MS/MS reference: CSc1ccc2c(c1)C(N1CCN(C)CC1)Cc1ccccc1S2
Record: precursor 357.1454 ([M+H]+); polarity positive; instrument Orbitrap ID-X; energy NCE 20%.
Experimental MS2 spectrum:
strong (>30%): 257.0451 [C15H13S2+]
medium (5-30%): 101.1069 [C5H13N2+]
